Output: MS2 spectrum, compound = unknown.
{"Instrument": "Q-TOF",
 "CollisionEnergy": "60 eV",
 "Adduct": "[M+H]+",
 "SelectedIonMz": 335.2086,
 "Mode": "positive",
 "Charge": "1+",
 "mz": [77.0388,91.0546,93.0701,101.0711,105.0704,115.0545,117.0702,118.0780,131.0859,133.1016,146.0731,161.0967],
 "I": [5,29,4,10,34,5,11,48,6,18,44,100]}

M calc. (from [M+H]+): 335.2086 - 1.0073 = 334.2013 Da
Taking C17H26N4O3 from the 20 candidates at 10 ppm (+2.5 ppm error, RDBE 7).
What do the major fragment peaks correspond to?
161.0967 C11H13O+, loss of C6H14N4O2
133.1016 C10H13+, loss of C7H14N4O3
131.0859 C10H11+, loss of C7H16N4O3
118.0780 C9H10+, loss of C8H17N4O3
117.0702 C9H9+, loss of C8H18N4O3
115.0545 C9H7+, loss of C8H20N4O3
101.0711 C4H9N2O+, loss of C13H18N2O2
77.0388 C6H5+, loss of C11H22N4O3; phenyl
Fragment-to-structure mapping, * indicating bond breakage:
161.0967 *C(=O)c1ccc(C(C)(C)C)cc1
133.1016 *c1ccc(C(C)(C)C)cc1
131.0859 *c1ccc(C(C)(C)C)cc1
101.0711 *CCNC(=O)NC
Formula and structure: C17H26N4O3; CNC(=O)NCCNC(=O)CNC(=O)c1ccc(C(C)(C)C)cc1
